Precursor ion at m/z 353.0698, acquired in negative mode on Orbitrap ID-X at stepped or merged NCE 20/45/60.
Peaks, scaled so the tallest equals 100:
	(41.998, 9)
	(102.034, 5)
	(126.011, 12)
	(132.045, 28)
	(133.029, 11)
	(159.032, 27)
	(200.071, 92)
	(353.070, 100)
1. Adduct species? [M-H]-
2. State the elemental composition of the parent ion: C19H14ClN2O3-
3. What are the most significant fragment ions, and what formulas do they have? 200.071 C12H10NO2-, 126.011 C6H5ClN-, 41.998 CNO-
4. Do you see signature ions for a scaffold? 41.998 = cyanate
5. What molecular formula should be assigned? C19H15ClN2O3
6. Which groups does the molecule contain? amide, benzene ring, furan, aryl chloride
7. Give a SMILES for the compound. c1cccc2oc(C(=O)Nc3cccc(Cl)c3)c(NC(=O)C3CC3)c12
